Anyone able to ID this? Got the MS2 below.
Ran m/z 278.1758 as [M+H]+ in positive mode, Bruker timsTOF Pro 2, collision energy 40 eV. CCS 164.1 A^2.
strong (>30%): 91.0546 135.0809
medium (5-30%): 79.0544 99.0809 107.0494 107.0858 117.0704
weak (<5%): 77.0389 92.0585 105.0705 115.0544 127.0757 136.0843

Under [M+H]+, neutral M equals 278.1758 - 1.0073 = 277.1685 Da.
Tolerance 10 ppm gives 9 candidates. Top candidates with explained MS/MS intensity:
C16H23NO3 +2.6 ppm, 97%
C14H20FN5 -6.3 ppm, 60%
C10H24N5O2P +6.4 ppm, 14%
The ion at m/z 127.0757 discriminates the candidates: C16H23NO3 gives C7H11O2+, while C14H20FN5 offers no subformula.
The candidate C16H23NO3 wins on explained fragment intensity; error +2.6 ppm, RDBE 6.
Peak-by-peak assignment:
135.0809 C9H11O+, loss of C7H13NO2
117.0704 C9H9+, loss of C7H15NO3
107.0858 C8H11+, loss of C8H13NO3
107.0494 C7H7O+, loss of C9H17NO2
105.0705 C8H9+, loss of C8H15NO3
99.0809 C6H11O+, loss of C10H13NO2
91.0546 C7H7+, loss of C9H17NO3; benzyl/tropylium
79.0544 C6H7+, loss of C10H17NO3
77.0389 C6H5+, loss of C10H19NO3; phenyl
Cleaved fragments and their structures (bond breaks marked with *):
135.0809 *Cc1ccccc1OCC
99.0809 *C1CCCOC1C
91.0546 *Cc1ccccc1*
79.0544 *c1ccccc1*
We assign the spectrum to N-[(2-ethoxyphenyl)methyl]-2-methyloxane-3-carboxamide, formula C16H23NO3, SMILES c1(OCC)ccccc1CNC(=O)C1CCCOC1C.
